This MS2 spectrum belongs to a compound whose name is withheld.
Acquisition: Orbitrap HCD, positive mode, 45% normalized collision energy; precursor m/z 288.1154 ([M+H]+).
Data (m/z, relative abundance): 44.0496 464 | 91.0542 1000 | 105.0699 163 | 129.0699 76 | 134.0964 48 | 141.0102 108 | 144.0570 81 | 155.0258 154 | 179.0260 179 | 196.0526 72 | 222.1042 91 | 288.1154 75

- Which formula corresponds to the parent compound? C17H18ClNO
- Name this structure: UNII-UGT5535REQ
- Tentative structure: CN1CCc2cc(Cl)c(O)cc2C(c2ccccc2)C1
